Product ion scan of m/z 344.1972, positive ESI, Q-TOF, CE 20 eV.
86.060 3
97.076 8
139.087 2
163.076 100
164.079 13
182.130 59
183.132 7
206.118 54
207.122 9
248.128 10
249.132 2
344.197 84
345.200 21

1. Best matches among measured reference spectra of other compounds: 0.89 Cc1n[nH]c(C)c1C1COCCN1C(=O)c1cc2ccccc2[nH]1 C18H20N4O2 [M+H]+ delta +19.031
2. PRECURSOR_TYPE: [M+H]+
3. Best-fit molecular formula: C19H25N3O3
4. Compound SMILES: Cc1n[nH]c(C)c1C1COCCN1C(=O)c1ccc(C(C)C)cc1O
